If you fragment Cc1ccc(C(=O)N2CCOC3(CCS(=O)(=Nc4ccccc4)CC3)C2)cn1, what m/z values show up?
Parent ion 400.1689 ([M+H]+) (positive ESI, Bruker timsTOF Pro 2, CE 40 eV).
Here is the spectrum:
Dominant, > 30 %: m/z 92.0501 [C6H6N+]; 120.0448 [C7H6NO+]
Intermediate, 5–30 %: m/z 108.0449 [C6H6NO+]; 113.0426; 138.0555 [C7H8NO2+]; 293.1325 [C15H21N2O2S+]
Minor, ≤ 5 %: m/z 79.0549 [C6H7+]; 163.0865 [C9H11N2O+]; 164.0709 [C9H10NO2+]; 211.0871 [C13H11N2O+]; 309.1273 [C15H21N2O3S+]; 400.1687 [C21H26N3O3S+]
